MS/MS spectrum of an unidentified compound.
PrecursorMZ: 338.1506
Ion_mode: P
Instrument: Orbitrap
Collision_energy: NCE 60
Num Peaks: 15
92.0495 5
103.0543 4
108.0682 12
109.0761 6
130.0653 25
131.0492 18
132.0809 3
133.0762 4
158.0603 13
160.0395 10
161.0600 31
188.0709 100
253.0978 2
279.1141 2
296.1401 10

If [M+H]+ is correct, the neutral compound is 338.1506 - 1.0073 = 337.1433 Da.
At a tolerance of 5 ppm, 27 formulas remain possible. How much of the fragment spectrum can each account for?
C16H20FN3O4 -1.4 ppm, 99%
C19H19N3O3 +2.0 ppm, 99%
C17H24NO4P -2.9 ppm, 85%
C18H24ClNO3 -3.4 ppm, 85%
Rather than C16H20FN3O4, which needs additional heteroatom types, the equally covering C19H19N3O3 is selected (+2.0 ppm, RDBE 12).
Annotated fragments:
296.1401 C17H18N3O2+, loss of ketene (C2H2O)
188.0709 C11H10NO2+, loss of C8H10N2O
161.0600 C10H9O2+, loss of C9H11N3O
160.0395 C9H6NO2+, loss of C10H14N2O
158.0603 C10H8NO+, loss of C9H12N2O2
131.0492 C9H7O+, loss of C10H13N3O2
130.0653 C9H8N+, loss of C10H12N2O3
109.0761 C6H9N2+, loss of C13H11NO3
108.0682 C6H8N2+, loss of C13H12NO3
Bond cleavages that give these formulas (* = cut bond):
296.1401 *N1N=C(c2ccc(N)cc2)c2cc3c(cc2CC1C)OCO3
161.0600 *c1cc2c(cc1CC(*)C)OCO2
Answer: Talampanel; C19H19N3O3; CC(=O)N1N=C(c2ccc(N)cc2)c2cc3c(cc2CC1C)OCO3
Into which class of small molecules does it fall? Benzodiazepines
